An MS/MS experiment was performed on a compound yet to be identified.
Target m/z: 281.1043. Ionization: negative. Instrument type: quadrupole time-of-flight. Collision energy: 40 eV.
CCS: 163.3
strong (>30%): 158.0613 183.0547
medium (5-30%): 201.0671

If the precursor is [M-H]-, then M = 281.1043 + 1.0073 = 282.1116 Da.
Mass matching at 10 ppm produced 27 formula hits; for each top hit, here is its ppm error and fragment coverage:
C15H14N4O2 -0.4 ppm, 100%
C8H11FN10O +5.1 ppm, 100%
C9H19ClN4O4 +7.4 ppm, 100%
Fragment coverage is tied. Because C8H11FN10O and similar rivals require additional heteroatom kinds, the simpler C15H14N4O2 is chosen (-0.4 ppm; RDBE 11).
With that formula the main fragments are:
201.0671 C11H9N2O2-, loss of C4H4N2
183.0547 C11H7N2O-, loss of C4H6N2O
158.0613 C10H8NO-, loss of C5H5N3O
Rough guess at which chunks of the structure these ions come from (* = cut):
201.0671 *NC(=O)c1c(O)nc2ccccc2c1C
183.0547 *NC(=O)c1c(*)nc2ccccc2c1C
158.0613 *c1c(O)nc2ccccc2c1C
This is 2-hydroxy-N-[(1H-imidazol-2-yl)methyl]-4-methylquinoline-3-carboxamide (C15H14N4O2): Cc1c(C(=O)NCc2ncc[nH]2)c(O)nc2ccccc12
